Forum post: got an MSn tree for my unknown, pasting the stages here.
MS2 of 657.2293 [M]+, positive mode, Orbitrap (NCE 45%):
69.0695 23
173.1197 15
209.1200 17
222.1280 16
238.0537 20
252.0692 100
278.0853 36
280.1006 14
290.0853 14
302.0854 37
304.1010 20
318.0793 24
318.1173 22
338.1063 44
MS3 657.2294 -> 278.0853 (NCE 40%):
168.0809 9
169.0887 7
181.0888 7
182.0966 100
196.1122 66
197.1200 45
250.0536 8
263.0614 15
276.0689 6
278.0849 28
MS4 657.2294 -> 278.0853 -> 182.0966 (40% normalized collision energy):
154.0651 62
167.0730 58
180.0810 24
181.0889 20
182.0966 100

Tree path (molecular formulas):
C33H41N2O8S2+ -(C19H25NO5S)-> C14H16NO3S+ -(CH4O3S)-> C13H12N+
1. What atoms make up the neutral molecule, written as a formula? C33H41N2O8S2+
2. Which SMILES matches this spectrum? CCN1C(=CC=CC=CC2=[N+](CCCCCC(=O)O)c3ccc(S(=O)(=O)O)cc3C2(C)C)C(C)(C)c2cc(S(=O)(=O)O)ccc21
